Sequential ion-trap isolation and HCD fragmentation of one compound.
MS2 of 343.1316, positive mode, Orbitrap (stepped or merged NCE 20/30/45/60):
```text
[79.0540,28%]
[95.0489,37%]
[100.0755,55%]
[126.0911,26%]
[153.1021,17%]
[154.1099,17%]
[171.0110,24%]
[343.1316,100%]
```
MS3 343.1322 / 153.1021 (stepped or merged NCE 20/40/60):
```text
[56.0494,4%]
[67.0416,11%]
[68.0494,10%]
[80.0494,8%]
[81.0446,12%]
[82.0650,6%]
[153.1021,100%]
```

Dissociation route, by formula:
C15H23N2O5S+, minus C7H10O4S gives C8H13N2O+
Adduct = [M+H]+
Formula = C15H22N2O5S
Smiles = COc1ccccc1S(=O)(=O)N1CC(O)C(N2CCOCC2)C1
